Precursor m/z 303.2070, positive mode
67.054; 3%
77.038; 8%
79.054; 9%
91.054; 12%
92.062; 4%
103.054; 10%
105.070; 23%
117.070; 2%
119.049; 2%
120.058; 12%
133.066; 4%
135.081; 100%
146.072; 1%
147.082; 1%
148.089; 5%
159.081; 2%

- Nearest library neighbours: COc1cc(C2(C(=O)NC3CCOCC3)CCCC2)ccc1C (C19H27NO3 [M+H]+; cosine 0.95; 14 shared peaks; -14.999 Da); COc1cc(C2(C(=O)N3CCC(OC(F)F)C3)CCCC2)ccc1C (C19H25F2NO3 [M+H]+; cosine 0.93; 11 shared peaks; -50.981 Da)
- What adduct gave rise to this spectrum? [M+H]+
- How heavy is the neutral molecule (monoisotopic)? 302.1994
- Possible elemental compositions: C18H26N2O2 (+1.0 ppm), C13H27ClN6 (+3.8 ppm), C13H26F4N2O (+5.3 ppm), C14H22N8 (+9.9 ppm); 11 CHNOPSFCl formulas within 10 ppm
- what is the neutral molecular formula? C18H26N2O2
- Fragment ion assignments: 135.081 C9H11O+, 120.058 C8H8O+, 105.070 C8H9+, 103.054 C8H7+, 91.054 C7H7+
- Substructures: amide, methoxy, primary amine, benzene ring, pyrrolidine
- Candidate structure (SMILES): COc1cc(C2(C(=O)N3CCC(N)C3)CCCC2)ccc1C
- Which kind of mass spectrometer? Bruker timsTOF Pro 2
- Collision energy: 60 eV
- Collision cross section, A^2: 172.0
